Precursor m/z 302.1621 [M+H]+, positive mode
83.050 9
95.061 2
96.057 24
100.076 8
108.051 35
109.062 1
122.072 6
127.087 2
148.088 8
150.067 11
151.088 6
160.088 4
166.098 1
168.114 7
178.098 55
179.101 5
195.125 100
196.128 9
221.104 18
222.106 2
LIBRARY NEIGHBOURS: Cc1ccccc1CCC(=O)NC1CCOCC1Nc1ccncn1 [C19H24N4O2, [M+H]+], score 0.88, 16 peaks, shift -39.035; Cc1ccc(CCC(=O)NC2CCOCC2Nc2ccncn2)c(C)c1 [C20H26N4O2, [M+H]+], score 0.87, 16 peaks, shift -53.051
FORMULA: C15H19N5O2
SMILES: Cc1cc[nH]c1C(=O)NC1CCOCC1Nc1ccncn1
NAME: 3-methyl-N-[(3S,4S)-3-[(pyrimidin-4-yl)amino]oxan-4-yl]-1H-pyrrole-2-carboxamide
INSTRUMENT: Bruker timsTOF Pro 2
COLLISION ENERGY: 40 eV
CCS: 174.8
